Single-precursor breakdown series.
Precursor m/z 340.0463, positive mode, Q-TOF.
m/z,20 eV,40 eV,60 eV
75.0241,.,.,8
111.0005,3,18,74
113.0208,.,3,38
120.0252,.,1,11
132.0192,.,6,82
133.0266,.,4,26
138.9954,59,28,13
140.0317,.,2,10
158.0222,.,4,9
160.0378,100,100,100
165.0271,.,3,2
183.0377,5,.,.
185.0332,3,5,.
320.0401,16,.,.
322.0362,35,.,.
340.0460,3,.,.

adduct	[M+H]+
fragments	322.0362 C15H8ClF3N3+, 320.0401 C15H9ClF2N3O+, 160.0378 C7H5F3N+, 133.0266 C6H4F3+
formula	C15H9ClF3N3O
smiles	Fc1ccc(NCc2noc(-c3cccc(Cl)c3)n2)c(F)c1F
name	N-{[5-(3-chlorophenyl)-1,2,4-oxadiazol-3-yl]methyl}-2,3,4-trifluoroaniline
